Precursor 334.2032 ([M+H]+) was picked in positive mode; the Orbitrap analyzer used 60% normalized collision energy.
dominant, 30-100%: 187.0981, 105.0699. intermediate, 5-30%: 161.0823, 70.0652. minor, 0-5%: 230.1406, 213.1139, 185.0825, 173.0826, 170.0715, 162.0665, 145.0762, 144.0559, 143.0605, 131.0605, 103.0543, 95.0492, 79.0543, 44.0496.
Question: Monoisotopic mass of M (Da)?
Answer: 333.1953
Question: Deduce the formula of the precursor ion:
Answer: C20H24N5+
Question: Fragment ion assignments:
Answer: 230.1406 C12H16N5+; 187.0981 C10H11N4+; 105.0699 C8H9+; 79.0543 C6H7+; 70.0652 C4H8N+
Question: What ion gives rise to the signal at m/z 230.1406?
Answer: C12H16N5+
Question: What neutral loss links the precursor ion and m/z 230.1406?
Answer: C8H8
Question: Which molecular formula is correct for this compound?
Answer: C20H23N5
Question: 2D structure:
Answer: CC(Nc1nc(N2CCNCC2)nc2ccccc12)c1ccccc1
